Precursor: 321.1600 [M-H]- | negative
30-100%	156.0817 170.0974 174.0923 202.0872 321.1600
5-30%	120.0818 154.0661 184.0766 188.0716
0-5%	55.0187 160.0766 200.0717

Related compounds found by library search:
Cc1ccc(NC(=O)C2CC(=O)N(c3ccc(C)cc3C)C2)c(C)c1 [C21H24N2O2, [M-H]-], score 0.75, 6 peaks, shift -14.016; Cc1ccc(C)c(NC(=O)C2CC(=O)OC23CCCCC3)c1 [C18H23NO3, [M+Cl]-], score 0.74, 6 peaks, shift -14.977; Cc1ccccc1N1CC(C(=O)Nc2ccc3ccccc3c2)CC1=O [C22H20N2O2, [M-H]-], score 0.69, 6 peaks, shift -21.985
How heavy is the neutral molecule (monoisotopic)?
322.1681
Anyone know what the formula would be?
C20H22N2O2
Major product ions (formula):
202.0872 C12H12NO2-; 188.0716 C11H10NO2-; 184.0766 C12H10NO-; 174.0923 C11H12NO-; 170.0974 C12H12N-; 156.0817 C11H10N-; 154.0661 C11H8N-; 120.0818 C8H10N-
Putative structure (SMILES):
Cc1cccc(C)c1NC(=O)C1CC(=O)N(Cc2ccccc2)C1
Which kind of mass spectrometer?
Orbitrap ID-X, MSn scans merged into one pseudo-MS2
CE:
NCE 20/40/45/60 merged
